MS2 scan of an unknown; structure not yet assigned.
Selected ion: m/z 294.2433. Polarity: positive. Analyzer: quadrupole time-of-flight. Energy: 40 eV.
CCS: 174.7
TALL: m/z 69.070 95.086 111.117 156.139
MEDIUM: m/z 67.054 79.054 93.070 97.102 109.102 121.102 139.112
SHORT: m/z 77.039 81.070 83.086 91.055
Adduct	[M+H]+
Neutral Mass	293.2355
Fragments	156.139 C9H18NO+; 111.117 C8H15+; 95.086 C7H11+; 93.070 C7H9+; 69.070 C5H9+
Formula	C18H31NO2
Groups	amide
Smiles	C(C(=O)NC1CCCC12CCOCC2)C1CCCC(C)C1
